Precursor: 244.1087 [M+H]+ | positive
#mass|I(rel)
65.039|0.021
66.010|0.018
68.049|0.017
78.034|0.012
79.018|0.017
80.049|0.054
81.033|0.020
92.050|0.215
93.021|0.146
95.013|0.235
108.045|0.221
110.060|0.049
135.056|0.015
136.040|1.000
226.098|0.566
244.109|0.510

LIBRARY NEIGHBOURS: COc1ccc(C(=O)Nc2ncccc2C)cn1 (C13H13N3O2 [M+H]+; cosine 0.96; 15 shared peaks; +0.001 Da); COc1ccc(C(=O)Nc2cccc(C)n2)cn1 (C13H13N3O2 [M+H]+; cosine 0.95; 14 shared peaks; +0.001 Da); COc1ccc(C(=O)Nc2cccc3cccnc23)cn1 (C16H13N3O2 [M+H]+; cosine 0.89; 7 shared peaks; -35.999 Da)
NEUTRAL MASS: 243.1008
FORMULA: C13H13N3O2
GROUPS: amide; methoxy; pyridine
SMILES: c1(NC(=O)c2ccc(OC)nc2)cc(C)ccn1
INSTRUMENT: Bruker timsTOF Pro 2
COLLISION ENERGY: 20/40/60 eV combined
CCS: 154.8
